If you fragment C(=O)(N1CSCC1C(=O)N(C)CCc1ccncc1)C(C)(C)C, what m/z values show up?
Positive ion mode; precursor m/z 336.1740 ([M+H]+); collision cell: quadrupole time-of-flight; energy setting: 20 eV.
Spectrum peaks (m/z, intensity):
200.0747/100% C9H14NO2S+; 106.0654/79% C7H8N+; 172.0795/27% C8H14NOS+; 336.1745/18% C17H26N3O2S+; 85.0655/5% C5H9O+; 231.1164/3% C10H19N2O2S+
